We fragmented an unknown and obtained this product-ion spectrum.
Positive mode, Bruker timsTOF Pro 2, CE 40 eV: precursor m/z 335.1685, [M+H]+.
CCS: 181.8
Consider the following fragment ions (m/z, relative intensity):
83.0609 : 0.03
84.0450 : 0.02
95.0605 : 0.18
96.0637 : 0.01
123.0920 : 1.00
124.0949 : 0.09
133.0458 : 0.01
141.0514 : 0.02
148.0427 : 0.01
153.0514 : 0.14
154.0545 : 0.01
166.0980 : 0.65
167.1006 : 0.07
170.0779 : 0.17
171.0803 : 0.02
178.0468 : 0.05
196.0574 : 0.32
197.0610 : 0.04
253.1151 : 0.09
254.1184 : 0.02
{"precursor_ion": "C17H21F2N4O+", "fragments": "253.1151 C13H15F2N2O+; 196.0574 C10H8F2NO+; 178.0468 C10H6F2N+; 170.0779 C9H10F2N+; 166.0980 C8H12N3O+; 153.0514 C9H7F2+; 123.0920 C7H11N2+; 95.0605 C5H7N2+", "formula": "C17H20F2N4O", "rdbe": "9", "smiles": "Cc1cnn(CCCNC(=O)N2CCc3c(F)cc(F)cc3C2)c1"}
